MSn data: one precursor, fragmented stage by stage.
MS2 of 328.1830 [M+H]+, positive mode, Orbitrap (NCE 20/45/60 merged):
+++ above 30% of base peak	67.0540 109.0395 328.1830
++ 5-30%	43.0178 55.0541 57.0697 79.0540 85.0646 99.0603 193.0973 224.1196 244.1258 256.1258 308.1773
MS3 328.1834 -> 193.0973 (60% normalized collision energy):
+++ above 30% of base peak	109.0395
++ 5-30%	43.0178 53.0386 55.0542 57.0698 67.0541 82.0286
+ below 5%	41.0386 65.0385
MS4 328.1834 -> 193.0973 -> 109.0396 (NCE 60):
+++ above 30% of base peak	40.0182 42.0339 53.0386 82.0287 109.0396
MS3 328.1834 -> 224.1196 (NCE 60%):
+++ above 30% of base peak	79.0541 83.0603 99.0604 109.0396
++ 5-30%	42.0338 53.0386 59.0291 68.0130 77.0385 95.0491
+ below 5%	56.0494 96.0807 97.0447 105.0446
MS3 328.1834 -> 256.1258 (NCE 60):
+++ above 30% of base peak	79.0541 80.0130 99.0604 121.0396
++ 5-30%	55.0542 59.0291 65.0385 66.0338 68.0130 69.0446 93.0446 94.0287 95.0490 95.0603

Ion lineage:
C16H24F2N3O2+ -(C6H11F2N)-> C10H13N2O2+ -(C5H8O)-> C5H5N2O+
C16H24F2N3O2+ -(C5H9FO)-> C11H15FN3O+
C16H24F2N3O2+ -(C4H8O)-> C12H16F2N3O+
1. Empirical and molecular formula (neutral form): C16H23F2N3O2
2. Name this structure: N-(4,4-difluorocyclohexyl)-5-methyl-1-(oxan-4-yl)-1H-pyrazole-4-carboxamide
3. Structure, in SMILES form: c1nn(C2CCOCC2)c(C)c1C(=O)NC1CCC(F)(F)CC1
